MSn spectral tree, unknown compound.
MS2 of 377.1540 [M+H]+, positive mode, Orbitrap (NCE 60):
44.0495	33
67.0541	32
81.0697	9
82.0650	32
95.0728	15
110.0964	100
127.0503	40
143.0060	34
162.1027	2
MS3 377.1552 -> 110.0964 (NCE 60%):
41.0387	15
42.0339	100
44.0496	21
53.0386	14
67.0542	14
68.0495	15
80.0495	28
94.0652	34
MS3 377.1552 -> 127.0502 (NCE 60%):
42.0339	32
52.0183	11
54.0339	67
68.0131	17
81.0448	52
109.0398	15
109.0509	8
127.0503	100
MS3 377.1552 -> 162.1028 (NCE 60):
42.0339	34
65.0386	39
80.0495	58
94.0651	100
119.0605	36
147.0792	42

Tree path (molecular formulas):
C19H23ClFN4O+ -(C12H11ClFN3O)-> C7H12N+
C19H23ClFN4O+ -(C10H11ClFNO)-> C9H12N3+
FORMULA: C19H22ClFN4O
CLASS: Carboxylic acids and derivatives / Carboxylic acid derivatives
SMILES: CN1CC2C(C1)C2CN(Cc1ccc(F)c(Cl)c1)C(=O)c1cn(C)cn1
